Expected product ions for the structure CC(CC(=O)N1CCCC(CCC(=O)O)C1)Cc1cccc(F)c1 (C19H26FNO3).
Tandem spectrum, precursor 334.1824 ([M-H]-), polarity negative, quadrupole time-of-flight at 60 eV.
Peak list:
strong (>30%): 109.047
medium (5-30%): 89.039 156.103
Ion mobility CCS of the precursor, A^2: 180.7
